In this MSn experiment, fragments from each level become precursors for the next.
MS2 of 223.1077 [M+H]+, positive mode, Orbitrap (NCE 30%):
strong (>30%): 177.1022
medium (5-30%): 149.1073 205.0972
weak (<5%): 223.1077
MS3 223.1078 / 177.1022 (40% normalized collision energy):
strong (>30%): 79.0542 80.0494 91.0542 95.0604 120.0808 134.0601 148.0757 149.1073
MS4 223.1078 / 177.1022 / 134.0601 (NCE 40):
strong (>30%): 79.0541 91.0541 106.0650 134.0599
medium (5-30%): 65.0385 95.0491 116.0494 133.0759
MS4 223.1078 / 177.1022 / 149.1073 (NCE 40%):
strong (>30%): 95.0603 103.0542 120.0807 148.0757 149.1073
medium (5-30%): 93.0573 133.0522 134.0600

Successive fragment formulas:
C11H15N2O3+, minus CH2O2 gives C10H13N2O+, minus C2H5N gives C8H8NO+
C11H15N2O3+, minus CH2O2 gives C10H13N2O+, minus CO gives C9H13N2+
1. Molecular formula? C11H14N2O3
2. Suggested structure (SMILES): O=C(O)Cn1nc2c(cc1=O)CCCCC2
